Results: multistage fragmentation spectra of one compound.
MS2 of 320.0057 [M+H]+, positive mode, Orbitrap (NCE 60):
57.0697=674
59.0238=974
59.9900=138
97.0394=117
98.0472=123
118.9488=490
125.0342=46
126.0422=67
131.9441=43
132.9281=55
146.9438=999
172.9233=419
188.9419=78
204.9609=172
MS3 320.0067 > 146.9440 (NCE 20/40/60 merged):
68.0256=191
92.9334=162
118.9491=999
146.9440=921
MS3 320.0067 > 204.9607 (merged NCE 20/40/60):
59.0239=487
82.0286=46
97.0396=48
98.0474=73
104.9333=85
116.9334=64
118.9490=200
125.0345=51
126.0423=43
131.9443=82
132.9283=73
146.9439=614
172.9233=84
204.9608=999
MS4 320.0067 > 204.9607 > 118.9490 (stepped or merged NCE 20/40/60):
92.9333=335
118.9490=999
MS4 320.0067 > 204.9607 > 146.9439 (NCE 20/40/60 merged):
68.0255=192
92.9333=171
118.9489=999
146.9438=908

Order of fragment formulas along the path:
C10H15BrN3O2S+ -(C6H11N3OS)-> C4H4BrO+
C10H15BrN3O2S+ -(C5H9NS)-> C5H6BrN2O2+ -(C2H2N2O2)-> C3H4Br+
C10H15BrN3O2S+ -(C5H9NS)-> C5H6BrN2O2+ -(CH2N2O)-> C4H4BrO+
formula: C10H14BrN3O2S
smiles: N(CC(C)C)C(=S)NNC(=O)c1ccc(Br)o1
